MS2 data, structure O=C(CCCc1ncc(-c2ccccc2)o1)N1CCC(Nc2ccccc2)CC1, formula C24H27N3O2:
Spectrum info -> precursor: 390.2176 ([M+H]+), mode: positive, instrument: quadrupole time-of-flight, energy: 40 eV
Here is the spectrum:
<mz>84.0805 105.0338 158.0967 186.0919 214.0869</mz>
<intensity>3 33 2 25 100</intensity>
<annotation>"C5H10N+" "C7H5O+" "C11H12N+" "C12H12NO+" "C13H12NO2+"</annotation>
CCS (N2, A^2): 209.2
